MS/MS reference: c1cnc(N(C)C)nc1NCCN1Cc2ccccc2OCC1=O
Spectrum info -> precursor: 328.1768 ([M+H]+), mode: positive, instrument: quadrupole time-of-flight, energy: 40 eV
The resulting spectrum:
109.062:22 119.050:50[C8H7O+] 139.102:14 162.097:12 165.113:20[C8H13N4+] 190.087:100[C11H12NO2+] 205.067:19 328.179:18[C17H22N5O2+]
CCS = 175.5
